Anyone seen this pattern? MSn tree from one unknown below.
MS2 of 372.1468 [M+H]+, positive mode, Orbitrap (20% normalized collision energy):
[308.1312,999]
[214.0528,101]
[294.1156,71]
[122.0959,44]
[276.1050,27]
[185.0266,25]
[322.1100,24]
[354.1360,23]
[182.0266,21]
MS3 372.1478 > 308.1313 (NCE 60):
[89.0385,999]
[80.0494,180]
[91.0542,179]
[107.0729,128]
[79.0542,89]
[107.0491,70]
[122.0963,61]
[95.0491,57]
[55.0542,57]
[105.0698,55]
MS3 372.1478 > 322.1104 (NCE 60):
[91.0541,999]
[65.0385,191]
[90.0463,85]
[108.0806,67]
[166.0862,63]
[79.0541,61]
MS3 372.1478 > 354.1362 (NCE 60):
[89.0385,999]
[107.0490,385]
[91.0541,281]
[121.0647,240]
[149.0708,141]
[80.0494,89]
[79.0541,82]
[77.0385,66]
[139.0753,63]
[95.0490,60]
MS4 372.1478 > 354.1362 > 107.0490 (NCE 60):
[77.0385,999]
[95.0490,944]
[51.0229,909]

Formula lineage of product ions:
C17H26NO6S+ -(CH4O3)-> C16H22NO3S+
C17H26NO6S+ -(CH6O2)-> C16H20NO4S+
C17H26NO6S+ -(H2O)-> C17H24NO5S+ -(C10H17NO4S)-> C7H7O+
Suggest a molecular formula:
C17H25NO6S
Output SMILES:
COCc1cccc(S(=O)(=O)N2CCC(O)(C(C)(C)C(=O)O)CC2)c1
